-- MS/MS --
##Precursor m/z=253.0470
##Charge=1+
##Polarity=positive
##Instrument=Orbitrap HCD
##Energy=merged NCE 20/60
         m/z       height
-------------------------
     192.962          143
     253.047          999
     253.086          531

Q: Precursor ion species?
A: [M+Na]+
Q: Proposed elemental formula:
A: C13H10O4
Q: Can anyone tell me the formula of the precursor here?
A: C13H10NaO4+
